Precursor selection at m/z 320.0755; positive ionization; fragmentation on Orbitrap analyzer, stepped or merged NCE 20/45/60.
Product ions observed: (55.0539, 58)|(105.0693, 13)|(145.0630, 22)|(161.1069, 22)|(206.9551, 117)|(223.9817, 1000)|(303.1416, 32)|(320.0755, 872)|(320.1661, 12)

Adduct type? [M+H]+. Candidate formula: C15H18BrN3. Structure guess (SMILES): Brc1ccc2ncnc(NC3CCCCCC3)c2c1. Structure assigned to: N-(6-bromo-4-quinazolinyl)-N-cycloheptylamine.
